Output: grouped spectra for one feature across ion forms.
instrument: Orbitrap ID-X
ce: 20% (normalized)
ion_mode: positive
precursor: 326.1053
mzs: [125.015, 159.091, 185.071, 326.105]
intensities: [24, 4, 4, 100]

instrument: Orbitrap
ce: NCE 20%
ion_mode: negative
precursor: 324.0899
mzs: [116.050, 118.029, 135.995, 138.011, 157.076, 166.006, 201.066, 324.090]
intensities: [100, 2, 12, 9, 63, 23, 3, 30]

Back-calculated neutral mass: 325.0980 from 326.1053 as [M+H]+; 325.0972 from 324.0899 as [M-H]-.
1. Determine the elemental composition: C18H16ClN3O
2. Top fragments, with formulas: from the [M+H]+ precursor, 185.071 C11H9N2O+, 159.091 C10H11N2+, 125.015 C7H6Cl+
3. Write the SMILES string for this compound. Cc1cc(C(=O)NCc2ccc(Cl)cc2)n(-c2ccccc2)n1
4. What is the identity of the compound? N-[(4-CHLOROPHENYL)METHYL]-3-METHYL-1-PHENYL-1H-PYRAZOLE-5-CARBOXAMIDE
